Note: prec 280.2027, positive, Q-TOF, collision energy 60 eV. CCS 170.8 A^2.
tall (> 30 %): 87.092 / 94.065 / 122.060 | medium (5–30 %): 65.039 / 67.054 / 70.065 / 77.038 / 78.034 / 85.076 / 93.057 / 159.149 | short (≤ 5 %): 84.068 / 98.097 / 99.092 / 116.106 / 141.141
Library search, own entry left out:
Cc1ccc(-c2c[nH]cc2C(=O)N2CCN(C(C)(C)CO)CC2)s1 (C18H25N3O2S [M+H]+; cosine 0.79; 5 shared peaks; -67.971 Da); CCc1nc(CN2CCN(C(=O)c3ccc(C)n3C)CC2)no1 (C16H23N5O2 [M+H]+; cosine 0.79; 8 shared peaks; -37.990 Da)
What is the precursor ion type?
[M+H]+
Molecular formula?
C15H25N3O2
Q: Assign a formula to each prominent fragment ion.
122.060 C7H8NO+, 94.065 C6H8N+, 87.092 C4H11N2+
SMILES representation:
C(=O)(c1[nH]c(C)cc1C)N1CCN(C(CC)CO)CC1
